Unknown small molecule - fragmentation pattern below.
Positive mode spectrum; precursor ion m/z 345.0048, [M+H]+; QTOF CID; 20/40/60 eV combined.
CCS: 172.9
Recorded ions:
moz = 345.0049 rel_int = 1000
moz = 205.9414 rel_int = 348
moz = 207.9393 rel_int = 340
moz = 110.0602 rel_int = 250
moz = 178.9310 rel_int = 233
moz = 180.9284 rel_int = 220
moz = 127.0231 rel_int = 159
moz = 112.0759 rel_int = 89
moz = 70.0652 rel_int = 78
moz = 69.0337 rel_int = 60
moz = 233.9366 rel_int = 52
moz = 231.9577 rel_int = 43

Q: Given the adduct [M+H]+, what is the neutral mass? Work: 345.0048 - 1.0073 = 343.9975 Da.
Allowing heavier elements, C13H11BrF2N2O2 fits at +1.0 ppm (RDBE 8).
Working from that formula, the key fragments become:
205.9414 C6H3BrF2N+, loss of C7H9NO2
127.0231 C6H3F2N+, loss of C7H9BrNO2
112.0759 C6H10NO+, loss of C7H2BrF2NO
110.0602 C6H8NO+, loss of C7H4BrF2NO
70.0652 C4H8N+, loss of C9H4BrF2NO2
Substructure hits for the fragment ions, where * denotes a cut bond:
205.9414 *Nc1cc(Br)c(F)cc1F
127.0231 *Nc1cc(*)c(F)cc1F
112.0759 *Cc1c(C)noc1C
110.0602 *Cc1c(C)noc1C
Structure: Cc1noc(C)c1CC(=O)Nc1cc(Br)c(F)cc1F (C13H11BrF2N2O2).
